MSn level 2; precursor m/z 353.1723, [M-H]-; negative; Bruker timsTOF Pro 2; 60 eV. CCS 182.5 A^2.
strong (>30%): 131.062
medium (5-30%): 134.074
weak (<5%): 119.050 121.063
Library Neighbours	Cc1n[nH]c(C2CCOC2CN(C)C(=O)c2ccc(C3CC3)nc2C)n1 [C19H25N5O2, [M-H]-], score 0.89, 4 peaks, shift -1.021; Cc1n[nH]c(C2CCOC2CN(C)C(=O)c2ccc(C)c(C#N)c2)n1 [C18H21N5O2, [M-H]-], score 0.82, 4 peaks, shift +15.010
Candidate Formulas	C23H24F2O (+0.2 ppm), C18H22N6O2 (-2.4 ppm), C20H25F3O2 (-3.1 ppm), C16H31ClO6 (-3.8 ppm), C15H23FN6O3 (-5.6 ppm); 50 CHNOPSFCl formulas within 10 ppm
Formula	C18H22N6O2
Precursor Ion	C18H21N6O2-
Fragments	134.074 C7H8N3-; 131.062 C8H7N2-
Groups	amide, pyridine, imidazole
Smiles	Cc1ccc2ncc(C(=O)N(C)CC3OCCC3c3nc(C)n[nH]3)n2c1
